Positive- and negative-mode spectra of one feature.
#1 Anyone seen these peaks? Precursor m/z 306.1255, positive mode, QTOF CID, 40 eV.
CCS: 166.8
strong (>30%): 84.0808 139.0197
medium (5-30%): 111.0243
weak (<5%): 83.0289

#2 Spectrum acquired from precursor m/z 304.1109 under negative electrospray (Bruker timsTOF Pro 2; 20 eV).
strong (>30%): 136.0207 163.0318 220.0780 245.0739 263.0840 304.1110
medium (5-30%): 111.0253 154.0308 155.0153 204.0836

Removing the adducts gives 305.1182 from 306.1255 as [M+H]+; 305.1182 from 304.1109 as [M-H]-.
Question: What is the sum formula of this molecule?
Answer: C15H16FN3O3
Question: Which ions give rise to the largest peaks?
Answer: from the [M+H]+ precursor, 139.0197 C7H4FO2+, 111.0243 C6H4FO+, 84.0808 C5H10N+, 83.0289 C5H4F+
Question: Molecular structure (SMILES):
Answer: Cc1noc(C2CCCCN2C(=O)c2cc(F)ccc2O)n1
